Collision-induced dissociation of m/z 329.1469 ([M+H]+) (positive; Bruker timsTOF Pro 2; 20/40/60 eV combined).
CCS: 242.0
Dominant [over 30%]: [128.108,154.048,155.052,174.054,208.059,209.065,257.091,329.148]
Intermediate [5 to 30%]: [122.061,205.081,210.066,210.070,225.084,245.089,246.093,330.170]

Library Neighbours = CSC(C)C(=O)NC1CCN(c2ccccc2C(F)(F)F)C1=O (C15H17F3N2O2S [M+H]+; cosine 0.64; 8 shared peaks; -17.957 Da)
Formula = C16H19F3N2O2
Precursor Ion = C16H20F3N2O2+
Fragments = 257.091 C12H12F3N2O+, 209.065 C11H9F2NO+, 128.108 C7H14NO+
Smiles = O=C1C(NC2CCOCC2)CCN1c1ccccc1C(F)(F)F
